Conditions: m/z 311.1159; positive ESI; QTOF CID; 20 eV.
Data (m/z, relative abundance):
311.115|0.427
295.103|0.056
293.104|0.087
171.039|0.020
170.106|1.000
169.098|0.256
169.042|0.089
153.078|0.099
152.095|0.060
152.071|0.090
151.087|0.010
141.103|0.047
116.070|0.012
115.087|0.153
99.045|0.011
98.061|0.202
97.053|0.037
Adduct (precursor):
[M+H]+
Formula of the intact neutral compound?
C15H19ClN2O3
Structure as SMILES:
Cc1cc(Cl)ccc1OC(C)C(=O)NC1CCC(=O)NC1
